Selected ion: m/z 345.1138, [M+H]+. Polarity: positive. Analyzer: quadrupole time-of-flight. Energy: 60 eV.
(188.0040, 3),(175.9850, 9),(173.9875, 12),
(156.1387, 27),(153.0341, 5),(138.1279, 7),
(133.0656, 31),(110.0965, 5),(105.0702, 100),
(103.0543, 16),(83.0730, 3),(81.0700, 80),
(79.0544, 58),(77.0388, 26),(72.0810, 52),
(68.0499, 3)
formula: C16H22Cl2N2O2
smiles: CC(C(=O)Nc1cc(Cl)ccc1Cl)N(C)CC1CCCC1O
